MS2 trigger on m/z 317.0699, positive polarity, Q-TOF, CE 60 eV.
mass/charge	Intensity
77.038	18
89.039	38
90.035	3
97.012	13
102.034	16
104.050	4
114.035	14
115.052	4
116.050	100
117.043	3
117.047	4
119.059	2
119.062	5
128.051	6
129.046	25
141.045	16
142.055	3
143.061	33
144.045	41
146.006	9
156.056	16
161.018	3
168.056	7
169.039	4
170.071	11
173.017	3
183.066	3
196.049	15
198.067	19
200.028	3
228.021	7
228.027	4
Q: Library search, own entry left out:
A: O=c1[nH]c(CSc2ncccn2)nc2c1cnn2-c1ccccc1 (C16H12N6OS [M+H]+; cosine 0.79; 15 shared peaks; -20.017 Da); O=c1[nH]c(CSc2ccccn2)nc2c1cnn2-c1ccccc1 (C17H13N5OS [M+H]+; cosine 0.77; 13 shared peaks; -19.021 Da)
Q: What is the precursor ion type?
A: [M+H]+
Q: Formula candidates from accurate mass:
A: C14H12N4O3S (-1.2 ppm), C11H13FN4O4S (-4.8 ppm), C11H14Cl2N6O (+6.4 ppm); 74 CHNOPSFCl formulas within 10 ppm
Q: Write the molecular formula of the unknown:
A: C14H12N4O3S
Q: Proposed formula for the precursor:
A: C14H13N4O3S+
Q: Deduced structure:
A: COC(=O)CSc1nc2c(cnn2-c2ccccc2)c(=O)[nH]1
